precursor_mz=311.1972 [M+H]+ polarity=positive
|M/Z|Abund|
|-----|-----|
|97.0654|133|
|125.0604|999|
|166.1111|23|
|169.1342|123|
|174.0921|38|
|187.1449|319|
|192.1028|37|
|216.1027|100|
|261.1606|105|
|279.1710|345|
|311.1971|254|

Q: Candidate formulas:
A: C16H26N2O4 (+2.1 ppm), C11H27ClN6O2 (+4.9 ppm), C9H23FN8O3 (+7.1 ppm), C15H29F2O2P (+8.4 ppm); 21 CHNOPSFCl formulas within 10 ppm
Q: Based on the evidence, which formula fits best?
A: C16H26N2O4
Q: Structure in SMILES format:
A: COCc1ccc(CN2CCCC(O)(CC(=O)N(C)C)C2)o1
Q: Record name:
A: 2-(3-hydroxy-1-{[5-(methoxymethyl)furan-2-yl]methyl}piperidin-3-yl)-N,N-dimethylacetamide
Q: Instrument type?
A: Bruker timsTOF Pro 2
Q: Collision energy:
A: 20 eV
